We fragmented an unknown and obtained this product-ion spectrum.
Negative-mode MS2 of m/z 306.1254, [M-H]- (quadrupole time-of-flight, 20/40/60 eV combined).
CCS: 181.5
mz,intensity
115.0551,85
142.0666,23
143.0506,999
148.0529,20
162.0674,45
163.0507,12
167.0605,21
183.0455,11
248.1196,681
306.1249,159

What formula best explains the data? C18H17N3O2. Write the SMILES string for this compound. O=C(COc1ccc2ccccc2c1)Nc1cc(C2CC2)n[nH]1.
